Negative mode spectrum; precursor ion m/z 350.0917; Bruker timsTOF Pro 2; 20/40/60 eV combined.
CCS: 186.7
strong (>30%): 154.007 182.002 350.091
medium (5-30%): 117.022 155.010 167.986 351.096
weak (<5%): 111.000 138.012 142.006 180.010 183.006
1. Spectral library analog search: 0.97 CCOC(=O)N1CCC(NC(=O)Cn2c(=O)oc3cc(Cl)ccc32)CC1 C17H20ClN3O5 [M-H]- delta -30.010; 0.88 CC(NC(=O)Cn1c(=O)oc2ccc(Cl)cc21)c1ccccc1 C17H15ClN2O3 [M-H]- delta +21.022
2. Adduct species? [M-H]-
3. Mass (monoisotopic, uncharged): 351.0986
4. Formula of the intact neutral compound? C16H18ClN3O4
5. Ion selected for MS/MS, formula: C16H17ClN3O4-
6. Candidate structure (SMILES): CC(=O)N1CCC(NC(=O)Cn2c(=O)oc3cc(Cl)ccc32)CC1
